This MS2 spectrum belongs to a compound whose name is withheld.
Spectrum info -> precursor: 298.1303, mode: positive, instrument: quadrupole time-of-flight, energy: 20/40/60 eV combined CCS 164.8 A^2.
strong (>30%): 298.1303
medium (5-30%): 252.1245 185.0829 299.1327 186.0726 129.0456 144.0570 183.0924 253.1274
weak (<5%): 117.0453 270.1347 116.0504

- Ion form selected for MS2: [M+H]+
- Computed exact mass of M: 297.1226
- Precursor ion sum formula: C15H16N5O2+
- Assign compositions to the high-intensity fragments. 270.1347 C14H16N5O+; 252.1245 C14H14N5+; 185.0829 C10H9N4+
- What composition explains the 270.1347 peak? C14H16N5O+
- What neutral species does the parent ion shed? CO (carbon monoxide) to 270.1347, CH2O2 (formic acid (or H2O + CO)) to 252.1245
- Composition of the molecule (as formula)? C15H15N5O2
- Degrees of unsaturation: 11
- Key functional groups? carboxylic acid; benzene ring; pyrrolidine
- Propose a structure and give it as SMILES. Cc1nnc2c3ccccc3c(N3CCCC3C(=O)O)nn12
